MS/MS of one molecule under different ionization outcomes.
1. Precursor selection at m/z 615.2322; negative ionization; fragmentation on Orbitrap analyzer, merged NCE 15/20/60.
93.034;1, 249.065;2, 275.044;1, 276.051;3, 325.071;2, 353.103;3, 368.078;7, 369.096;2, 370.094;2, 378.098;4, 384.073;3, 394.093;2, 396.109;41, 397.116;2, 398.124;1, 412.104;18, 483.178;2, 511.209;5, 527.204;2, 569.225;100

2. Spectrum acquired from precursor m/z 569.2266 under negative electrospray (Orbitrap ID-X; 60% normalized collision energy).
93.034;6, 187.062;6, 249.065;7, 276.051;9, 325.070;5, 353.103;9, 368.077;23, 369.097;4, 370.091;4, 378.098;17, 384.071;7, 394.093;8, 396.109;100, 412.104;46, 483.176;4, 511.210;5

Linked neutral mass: 570.2340 from 615.2322 as [M+HCOO]-; 570.2339 from 569.2266 as [M-H]-
- Predicted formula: C29H30N8O5
- Exercise: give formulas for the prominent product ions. from the [M-H]- precursor, 353.103 C21H13N4O2-; 276.051 C14H6N5O2-; 93.034 C6H5O-
- Propose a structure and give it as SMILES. c1c(Oc2cccc(NC(=O)c3ccc(OCCN4CCOCC4)cc3)c2)ncc2nc(-c3nonc3N)n(CC)c12
